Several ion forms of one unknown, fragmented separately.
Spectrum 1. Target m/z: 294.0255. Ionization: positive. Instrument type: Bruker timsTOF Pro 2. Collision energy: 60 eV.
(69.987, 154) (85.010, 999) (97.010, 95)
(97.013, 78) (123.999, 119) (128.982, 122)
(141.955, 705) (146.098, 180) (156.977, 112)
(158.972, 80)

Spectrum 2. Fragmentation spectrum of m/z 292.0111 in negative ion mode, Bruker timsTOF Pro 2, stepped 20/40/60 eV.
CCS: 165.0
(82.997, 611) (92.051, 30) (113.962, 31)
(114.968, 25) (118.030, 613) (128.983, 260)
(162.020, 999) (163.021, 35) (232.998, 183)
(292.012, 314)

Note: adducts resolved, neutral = 293.0182 from 294.0255 as [M+H]+; 293.0184 from 292.0111 as [M-H]-.
Q: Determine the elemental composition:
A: C13H11NO3S2
Q: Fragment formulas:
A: from the [M-H]- precursor, 232.998 C11H7NOS2-, 162.020 C8H4NO3-, 128.983 C5H5S2-, 118.030 C7H4NO-, 82.997 C4H3S-
Q: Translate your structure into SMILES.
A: CSc1ccsc1C(=O)Nc1ccc(C(=O)O)cc1
